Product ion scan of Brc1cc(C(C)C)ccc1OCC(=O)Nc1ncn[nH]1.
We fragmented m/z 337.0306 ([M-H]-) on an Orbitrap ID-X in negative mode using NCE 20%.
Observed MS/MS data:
>30%: 78.918 [Br-]	123.031 [C4H3N4O-]	279.025 [C11H12BrN4-]	337.031 | 5-30%: 212.991 [C9H10BrO-] | <5%: 124.015 [C4H2N3O2-]
